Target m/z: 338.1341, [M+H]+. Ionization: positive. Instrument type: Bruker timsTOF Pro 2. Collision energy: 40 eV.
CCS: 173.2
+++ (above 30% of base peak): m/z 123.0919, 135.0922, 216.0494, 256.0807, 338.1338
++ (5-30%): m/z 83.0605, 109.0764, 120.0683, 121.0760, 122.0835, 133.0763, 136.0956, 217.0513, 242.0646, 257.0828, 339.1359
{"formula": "C14H14F3N7", "rdbe": "10", "smiles": "Cn1ccnc1C1CCN(c2cc(C(F)(F)F)nc3ncnn23)C1"}
